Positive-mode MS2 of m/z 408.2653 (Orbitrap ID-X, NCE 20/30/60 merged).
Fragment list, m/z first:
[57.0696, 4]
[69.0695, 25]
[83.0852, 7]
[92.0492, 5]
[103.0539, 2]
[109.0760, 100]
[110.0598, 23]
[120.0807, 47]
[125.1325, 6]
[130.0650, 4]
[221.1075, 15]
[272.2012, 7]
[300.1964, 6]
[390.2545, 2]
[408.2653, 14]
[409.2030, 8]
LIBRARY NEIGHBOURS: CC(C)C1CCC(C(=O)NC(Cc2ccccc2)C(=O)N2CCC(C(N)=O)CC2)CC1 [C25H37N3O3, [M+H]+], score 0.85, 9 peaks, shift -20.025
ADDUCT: [M+H]+
FORMULA: C25H33N3O2
FRAGMENTS: 272.2012 C18H26NO+; 221.1075 C15H13N2+; 125.1325 C9H17+; 120.0807 C8H10N+; 110.0598 C6H8NO+; 109.0760 C6H9N2+; 83.0852 C6H11+; 69.0695 C5H9+
SMILES: CC(C)C1CCC(C(=O)NC(Cc2ccccc2)C(=O)NCc2ccccn2)CC1
